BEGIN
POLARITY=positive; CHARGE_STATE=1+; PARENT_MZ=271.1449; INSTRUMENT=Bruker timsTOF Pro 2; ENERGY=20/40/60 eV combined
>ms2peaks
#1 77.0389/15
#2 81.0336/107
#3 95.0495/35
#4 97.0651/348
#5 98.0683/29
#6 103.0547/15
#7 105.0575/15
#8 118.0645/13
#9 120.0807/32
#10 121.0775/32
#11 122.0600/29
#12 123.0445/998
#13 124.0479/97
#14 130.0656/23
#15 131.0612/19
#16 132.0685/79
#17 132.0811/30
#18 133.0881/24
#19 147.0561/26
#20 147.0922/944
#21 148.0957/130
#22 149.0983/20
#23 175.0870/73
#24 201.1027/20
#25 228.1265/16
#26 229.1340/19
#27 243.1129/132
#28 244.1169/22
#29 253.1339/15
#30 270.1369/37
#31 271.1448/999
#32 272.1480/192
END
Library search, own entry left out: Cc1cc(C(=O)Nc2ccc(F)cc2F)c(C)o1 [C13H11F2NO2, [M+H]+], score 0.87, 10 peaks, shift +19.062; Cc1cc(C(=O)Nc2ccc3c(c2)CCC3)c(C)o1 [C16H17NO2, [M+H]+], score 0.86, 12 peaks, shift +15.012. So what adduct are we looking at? [M+H]+. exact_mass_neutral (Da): 270.1368. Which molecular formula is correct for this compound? C16H18N2O2. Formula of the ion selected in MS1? C16H19N2O2+. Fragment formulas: 270.1369 C16H18N2O2+; 243.1129 C14H15N2O2+; 175.0870 C10H11N2O+; 147.0922 C9H11N2+; 132.0685 C8H8N2+; 123.0445 C7H7O2+; 97.0651 C6H9O+; 81.0336 C5H5O+. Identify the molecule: 2,5-dimethyl-N-(1,2,3,4-tetrahydroquinolin-6-yl)furan-3-carboxamide. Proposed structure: Cc1cc(C(=O)Nc2ccc3c(c2)CCCN3)c(C)o1.
